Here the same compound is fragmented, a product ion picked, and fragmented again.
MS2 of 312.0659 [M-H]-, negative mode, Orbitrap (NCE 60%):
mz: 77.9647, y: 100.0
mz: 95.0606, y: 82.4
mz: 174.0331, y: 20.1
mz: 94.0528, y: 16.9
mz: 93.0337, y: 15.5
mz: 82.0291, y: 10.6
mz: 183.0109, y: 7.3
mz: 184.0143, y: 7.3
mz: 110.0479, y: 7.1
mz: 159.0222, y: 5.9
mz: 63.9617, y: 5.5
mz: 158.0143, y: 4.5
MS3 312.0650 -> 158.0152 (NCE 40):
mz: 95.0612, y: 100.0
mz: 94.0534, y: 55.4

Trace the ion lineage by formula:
C12H14N3O5S- -(C7H8NO3)-> C5H6N2O2S-
Give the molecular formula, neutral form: C12H15N3O5S. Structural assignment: Cc1n[nH]c(C)c1S(=O)(=O)NCc1cc(C(=O)O)c(C)o1.
